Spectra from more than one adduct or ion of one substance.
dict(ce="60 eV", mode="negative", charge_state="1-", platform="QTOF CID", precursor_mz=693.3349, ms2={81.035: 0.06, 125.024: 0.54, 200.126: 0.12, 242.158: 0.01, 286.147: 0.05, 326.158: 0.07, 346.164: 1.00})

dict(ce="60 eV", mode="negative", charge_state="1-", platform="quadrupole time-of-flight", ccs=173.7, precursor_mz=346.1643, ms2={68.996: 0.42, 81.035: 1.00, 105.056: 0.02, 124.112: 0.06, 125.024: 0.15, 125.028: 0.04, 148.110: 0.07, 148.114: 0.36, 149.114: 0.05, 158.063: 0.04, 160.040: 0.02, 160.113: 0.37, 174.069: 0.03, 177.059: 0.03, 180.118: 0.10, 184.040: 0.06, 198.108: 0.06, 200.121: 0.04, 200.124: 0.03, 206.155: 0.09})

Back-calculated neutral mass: 347.1711 from 693.3349 as [2M-H]-, 347.1716 from 346.1643 as [M-H]-.
MolecularFormula:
C17H24F3NO3
Which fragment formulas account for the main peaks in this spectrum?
from the [M-H]- precursor, 180.118 C11H15FN-; 160.113 C11H14N-; 125.024 C6H5O3-; 81.035 C5H5O-; 68.996 CF3-
What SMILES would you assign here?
O=C(CC1(C(=O)O)CC1)N1CC(C2CCCCC2)CC1C(F)(F)F
